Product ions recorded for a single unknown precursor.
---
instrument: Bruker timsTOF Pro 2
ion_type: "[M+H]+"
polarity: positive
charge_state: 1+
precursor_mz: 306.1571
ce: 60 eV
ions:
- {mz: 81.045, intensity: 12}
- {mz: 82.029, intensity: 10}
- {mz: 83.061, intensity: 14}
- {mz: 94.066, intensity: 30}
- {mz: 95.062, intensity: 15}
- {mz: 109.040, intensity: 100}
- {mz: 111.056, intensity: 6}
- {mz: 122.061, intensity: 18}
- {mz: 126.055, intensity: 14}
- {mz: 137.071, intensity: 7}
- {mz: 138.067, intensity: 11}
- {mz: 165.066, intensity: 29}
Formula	C14H19N5O3
Smiles	CNC(=O)C1CC(=O)N(C2CN(C(=O)c3ccnn3C)C2)C1
